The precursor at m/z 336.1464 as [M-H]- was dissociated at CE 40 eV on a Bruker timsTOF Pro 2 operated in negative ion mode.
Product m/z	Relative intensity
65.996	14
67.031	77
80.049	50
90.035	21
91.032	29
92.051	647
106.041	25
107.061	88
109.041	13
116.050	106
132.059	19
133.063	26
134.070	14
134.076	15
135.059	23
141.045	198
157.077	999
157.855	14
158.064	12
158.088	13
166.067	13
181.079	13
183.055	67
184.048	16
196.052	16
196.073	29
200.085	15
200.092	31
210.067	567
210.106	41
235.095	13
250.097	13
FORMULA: C18H19N5O2
SMILES: Cc1c(C(=O)NC2CC(O)C2n2cccn2)cnn1-c1ccccc1
NAME: N-[(1S,2R,3R)-3-hydroxy-2-(1H-pyrazol-1-yl)cyclobutyl]-5-methyl-1-phenyl-1H-pyrazole-4-carboxamide
